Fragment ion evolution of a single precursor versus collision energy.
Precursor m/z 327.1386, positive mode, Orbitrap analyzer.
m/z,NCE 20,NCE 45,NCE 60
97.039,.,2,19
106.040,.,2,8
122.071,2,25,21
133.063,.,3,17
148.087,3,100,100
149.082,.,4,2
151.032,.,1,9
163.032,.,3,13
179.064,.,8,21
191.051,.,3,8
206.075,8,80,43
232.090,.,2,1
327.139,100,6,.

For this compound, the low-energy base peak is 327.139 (C16H19N6S+) and the high-energy base peak is 148.087 (C8H10N3+).
ADDUCT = [M+H]+
FORMULA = C16H18N6S
SMILES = CCc1nc(N2CCN(c3ncccn3)CC2)c2ccsc2n1
